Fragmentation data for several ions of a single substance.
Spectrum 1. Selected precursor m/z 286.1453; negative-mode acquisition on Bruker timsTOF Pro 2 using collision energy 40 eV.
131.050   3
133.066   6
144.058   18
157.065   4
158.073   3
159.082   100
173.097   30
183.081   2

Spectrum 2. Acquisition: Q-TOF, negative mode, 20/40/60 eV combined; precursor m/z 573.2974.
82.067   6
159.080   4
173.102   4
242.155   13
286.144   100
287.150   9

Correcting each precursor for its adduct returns 287.1526 from 286.1453 as [M-H]-, 287.1523 from 573.2974 as [2M-H]-.
1. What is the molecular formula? C17H21NO3
2. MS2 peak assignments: from the [2M-H]- precursor, 286.144 C17H20NO3-, 242.155 C16H20NO-, 159.080 C11H11O-, 82.067 C5H8N-
3. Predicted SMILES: Cc1c(CN(C)C(C(=O)O)C2CC2)oc2c(C)cccc12
